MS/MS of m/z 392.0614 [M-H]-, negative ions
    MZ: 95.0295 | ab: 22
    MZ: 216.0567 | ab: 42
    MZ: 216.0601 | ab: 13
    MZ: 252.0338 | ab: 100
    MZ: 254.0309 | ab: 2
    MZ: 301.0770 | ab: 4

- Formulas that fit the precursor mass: C21H13ClFN3O2 (+1.6 ppm), C14H15F4N5S2 (-4.6 ppm), C18H17ClFN3O2S (-6.9 ppm), C19H15N5OS2 (-8.0 ppm); 178 CHNOPSFCl formulas within 10 ppm
- Neutral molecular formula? C21H13ClFN3O2
- For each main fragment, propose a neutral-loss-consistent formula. 252.0338 C14H7ClN3-; 216.0567 C14H6N3-; 95.0295 C6H4F-
- Identify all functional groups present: amide, benzene ring, aryl fluoride, aryl chloride
- Structure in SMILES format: O=C(Nc1ccc(Cl)cc1-c1nc2ccccc2nc1O)c1cccc(F)c1
- Instrument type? Bruker timsTOF Pro 2
- Collision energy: 60 eV
- CCS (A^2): 190.7
